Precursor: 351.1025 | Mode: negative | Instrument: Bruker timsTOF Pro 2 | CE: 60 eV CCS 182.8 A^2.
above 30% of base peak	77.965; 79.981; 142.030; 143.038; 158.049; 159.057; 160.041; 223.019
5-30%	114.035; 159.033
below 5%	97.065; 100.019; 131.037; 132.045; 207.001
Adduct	[M-H]-
Fragments	223.019 C9H7N2O3S-; 142.030 C9H4NO-; 114.035 C8H4N-; 79.981 H2NO2S-; 77.965 NO2S-
Formula	C16H20N2O5S
Groups	carboxylic acid; sulfonamide; benzene ring; pyridine
Smiles	CC(C)CC(CNS(=O)(=O)c1ccc2[nH]c(=O)ccc2c1)C(=O)O
